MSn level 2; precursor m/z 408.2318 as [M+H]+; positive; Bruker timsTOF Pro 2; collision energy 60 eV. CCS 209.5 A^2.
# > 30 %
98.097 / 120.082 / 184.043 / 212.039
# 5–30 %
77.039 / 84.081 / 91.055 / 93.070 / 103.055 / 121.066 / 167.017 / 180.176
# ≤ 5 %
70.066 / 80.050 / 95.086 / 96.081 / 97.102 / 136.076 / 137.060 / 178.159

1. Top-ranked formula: C21H33N3O3S
2. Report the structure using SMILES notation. Cc1cc(S(N)(=O)=O)cc(C(=O)NC2CCN(CC3CCCCC3)CC2)c1C
